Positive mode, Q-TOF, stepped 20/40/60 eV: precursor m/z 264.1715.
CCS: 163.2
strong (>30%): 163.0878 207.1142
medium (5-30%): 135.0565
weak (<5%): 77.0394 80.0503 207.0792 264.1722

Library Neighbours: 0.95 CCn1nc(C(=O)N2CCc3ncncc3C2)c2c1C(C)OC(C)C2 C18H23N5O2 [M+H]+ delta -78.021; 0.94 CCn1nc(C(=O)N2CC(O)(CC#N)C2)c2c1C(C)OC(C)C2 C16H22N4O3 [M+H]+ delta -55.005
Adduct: [M+H]+
Candidate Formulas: C11H22FN3O3 (-1.1 ppm), C12H26NO3P (-3.1 ppm), C14H21N3O2 (+3.2 ppm), C9H22ClN7 (+6.5 ppm); 8 CHNOPSFCl formulas within 10 ppm
Formula: C14H21N3O2
Groups: amide; pyrazole
Smiles: CCn1nc(C(=O)NC2CC2)c2c1C(C)OC(C)C2
